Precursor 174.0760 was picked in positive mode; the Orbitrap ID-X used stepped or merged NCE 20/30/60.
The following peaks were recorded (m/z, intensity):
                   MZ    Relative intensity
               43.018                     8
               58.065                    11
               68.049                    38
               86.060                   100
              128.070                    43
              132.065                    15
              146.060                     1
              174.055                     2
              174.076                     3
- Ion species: [M+H]+
- Monoisotopic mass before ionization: 173.0688
- Candidate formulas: C7H11NO4 (-0.5 ppm)
- Composition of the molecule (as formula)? C7H11NO4
- Formula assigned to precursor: C7H12NO4+
- Assign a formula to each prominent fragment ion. 132.065 C5H10NO3+; 128.070 C6H10NO2+; 86.060 C4H8NO+; 68.049 C4H6N+; 58.065 C3H8N+
- Chemotaxonomic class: Organic acids and derivatives > Carboxylic acids and derivatives > Amino acids, peptides, and analogues
- SMILES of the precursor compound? O=C(C)N1CC(O)CC1C(=O)O
- Compound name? (2R,4S)-1-acetyl-4-hydroxypyrrolidine-2-carboxylic acid
